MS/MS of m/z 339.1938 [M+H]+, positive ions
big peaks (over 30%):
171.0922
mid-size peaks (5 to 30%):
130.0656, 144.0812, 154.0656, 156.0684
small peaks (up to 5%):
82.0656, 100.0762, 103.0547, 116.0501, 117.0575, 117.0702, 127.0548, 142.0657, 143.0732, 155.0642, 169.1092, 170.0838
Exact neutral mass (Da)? 338.1855. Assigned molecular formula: C18H22N6O. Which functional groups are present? alcohol, tertiary amine, benzene ring, pyrrolidine, pyrazole. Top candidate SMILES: Cc1cccc(-c2[nH]ncc2CN2CCC(O)(Cn3ccnn3)C2)c1. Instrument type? Bruker timsTOF Pro 2. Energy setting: 40 eV. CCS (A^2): 179.2.
